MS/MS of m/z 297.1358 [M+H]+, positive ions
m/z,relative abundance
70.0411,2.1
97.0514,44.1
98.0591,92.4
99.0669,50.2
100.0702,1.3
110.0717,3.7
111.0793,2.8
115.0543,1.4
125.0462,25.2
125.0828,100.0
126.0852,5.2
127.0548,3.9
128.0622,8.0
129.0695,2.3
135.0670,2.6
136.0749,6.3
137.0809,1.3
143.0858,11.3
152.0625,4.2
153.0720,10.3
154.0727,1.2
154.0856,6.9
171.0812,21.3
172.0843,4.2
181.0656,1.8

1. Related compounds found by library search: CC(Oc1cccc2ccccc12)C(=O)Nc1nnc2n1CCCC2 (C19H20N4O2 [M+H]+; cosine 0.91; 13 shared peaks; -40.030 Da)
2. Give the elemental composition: C16H16N4O2
3. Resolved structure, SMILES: CC(Oc1cccc2ccccc12)C(=O)Nc1ncnn1C
4. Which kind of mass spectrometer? Bruker timsTOF Pro 2
5. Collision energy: 40 eV
6. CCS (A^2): 165.3
